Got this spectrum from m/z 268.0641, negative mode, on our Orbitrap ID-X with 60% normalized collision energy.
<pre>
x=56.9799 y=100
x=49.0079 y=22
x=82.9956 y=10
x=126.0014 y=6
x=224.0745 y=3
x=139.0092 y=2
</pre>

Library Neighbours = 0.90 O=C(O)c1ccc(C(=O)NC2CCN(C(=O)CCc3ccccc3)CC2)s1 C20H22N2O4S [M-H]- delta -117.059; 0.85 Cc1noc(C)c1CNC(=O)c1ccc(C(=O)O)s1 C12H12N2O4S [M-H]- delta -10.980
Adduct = [M-H]-
Candidate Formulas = C10H17F2NOS2 (-2.2 ppm), C15H12ClN3 (-2.2 ppm), C12H15NO4S (-3.0 ppm); 9 CHNOPSFCl formulas within 5 ppm
Formula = C12H15NO4S
Precursor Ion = C12H14NO4S-
Fragments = 126.0014 C5H4NOS-; 82.9956 C4H3S-
Smiles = C1OCCCC1CNC(=O)c1ccc(C(=O)O)s1
